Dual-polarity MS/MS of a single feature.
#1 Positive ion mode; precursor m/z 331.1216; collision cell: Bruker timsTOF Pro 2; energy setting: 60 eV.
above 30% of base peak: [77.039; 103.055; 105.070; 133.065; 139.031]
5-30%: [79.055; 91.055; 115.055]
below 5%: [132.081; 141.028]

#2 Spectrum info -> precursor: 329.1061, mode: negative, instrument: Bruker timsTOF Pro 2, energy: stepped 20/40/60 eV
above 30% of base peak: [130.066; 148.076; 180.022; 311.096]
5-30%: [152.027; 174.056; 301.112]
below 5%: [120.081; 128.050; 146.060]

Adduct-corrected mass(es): 330.1143 from 331.1216 as [M+H]+, 330.1134 from 329.1061 as [M-H]-.
Question: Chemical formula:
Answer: C18H19ClN2O2
Question: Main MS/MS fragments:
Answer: from the [M-H]- precursor, 311.096 C18H16ClN2O-; 180.022 C9H7ClNO-; 152.027 C8H7ClN-; 148.076 C9H10NO-; 130.066 C9H8N-
Question: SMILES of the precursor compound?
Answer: Cc1cc(CNC(=O)NC2c3ccccc3CC2O)ccc1Cl
